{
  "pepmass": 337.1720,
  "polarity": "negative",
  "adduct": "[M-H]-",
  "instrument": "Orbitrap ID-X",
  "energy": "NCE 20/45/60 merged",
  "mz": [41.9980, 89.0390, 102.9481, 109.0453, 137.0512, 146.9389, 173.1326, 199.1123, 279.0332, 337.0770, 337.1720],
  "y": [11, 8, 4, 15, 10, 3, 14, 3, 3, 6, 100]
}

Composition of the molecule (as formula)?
C21H23FN2O
Note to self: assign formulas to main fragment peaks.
199.1123 C14H15O-; 173.1326 C13H17-; 137.0512 C7H6FN2-; 89.0390 C7H5-; 41.9980 CNO-
Can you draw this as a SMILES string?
CC(C)(C)c1ccc(C2CC2C(=O)NN=Cc2cccc(F)c2)cc1
